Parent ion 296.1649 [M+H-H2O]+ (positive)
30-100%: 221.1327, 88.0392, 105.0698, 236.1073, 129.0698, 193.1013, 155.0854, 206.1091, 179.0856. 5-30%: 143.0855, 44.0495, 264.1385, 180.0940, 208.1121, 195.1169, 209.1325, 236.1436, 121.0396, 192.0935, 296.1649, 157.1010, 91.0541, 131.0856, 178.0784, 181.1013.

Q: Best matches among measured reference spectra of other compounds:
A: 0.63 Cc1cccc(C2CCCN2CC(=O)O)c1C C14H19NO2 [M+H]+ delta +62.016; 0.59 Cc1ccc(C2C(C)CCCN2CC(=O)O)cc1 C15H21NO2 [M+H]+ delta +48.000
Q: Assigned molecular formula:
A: C19H23NO3
Q: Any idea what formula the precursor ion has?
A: C19H22NO2+
Q: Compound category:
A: Organoheterocyclic compounds > Indoles and derivatives
Q: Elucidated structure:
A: c1(C#CC2(O)CCCC3C2CCN3C(=O)OC)cccc(C)c1
Q: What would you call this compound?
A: Mavoglurant
Q: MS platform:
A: Orbitrap ID-X
Q: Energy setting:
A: NCE 30
